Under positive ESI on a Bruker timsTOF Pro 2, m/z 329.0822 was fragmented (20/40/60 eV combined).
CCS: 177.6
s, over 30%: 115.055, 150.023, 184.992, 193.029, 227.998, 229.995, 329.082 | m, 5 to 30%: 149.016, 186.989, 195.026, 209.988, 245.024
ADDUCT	[M+H]+
FORMULA	C15H18Cl2N2O2
SMILES	Clc1cc(Cl)cc2c1CCN(C(=O)NC1CCOCC1)C2
